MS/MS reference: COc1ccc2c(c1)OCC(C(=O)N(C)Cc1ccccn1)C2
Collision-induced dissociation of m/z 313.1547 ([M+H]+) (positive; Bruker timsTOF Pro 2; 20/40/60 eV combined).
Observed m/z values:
peak_mz;Rel. Int.;label
77.0385;4;C6H5+
79.0542;4;C6H7+
80.0494;17;C5H6N+
91.0542;2;C7H7+
92.0496;26;C6H6N+
103.0545;7;C8H7+
105.0700;7;C8H9+
109.0649;3;C7H9O+
120.0575;2;C8H8O+
121.0721;3;
123.0921;100;C7H11N2+
135.0809;13;C9H11O+
137.0602;20;C8H9O2+
163.0760;22;C10H11O2+
313.1554;43;C18H21N2O3+
CCS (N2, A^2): 168.0
